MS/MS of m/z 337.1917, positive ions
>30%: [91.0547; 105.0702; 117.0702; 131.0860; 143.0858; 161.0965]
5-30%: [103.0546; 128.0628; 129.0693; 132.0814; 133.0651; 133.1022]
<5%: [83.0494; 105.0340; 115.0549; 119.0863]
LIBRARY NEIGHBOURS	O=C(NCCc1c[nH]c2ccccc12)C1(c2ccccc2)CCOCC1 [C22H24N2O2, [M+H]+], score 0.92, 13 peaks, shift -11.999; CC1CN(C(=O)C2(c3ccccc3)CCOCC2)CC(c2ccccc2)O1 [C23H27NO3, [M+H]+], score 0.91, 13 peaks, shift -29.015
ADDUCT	[M+H]+
FORMULA	C21H24N2O2
RDBE	11
SMILES	NC1c2ccccc2CC1NC(=O)C1(c2ccccc2)CCOCC1
NAME	N-[(1R,2R)-1-amino-2,3-dihydro-1H-inden-2-yl]-4-phenyloxane-4-carboxamide
INSTRUMENT	Bruker timsTOF Pro 2
COLLISION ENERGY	40 eV
CCS	187.2
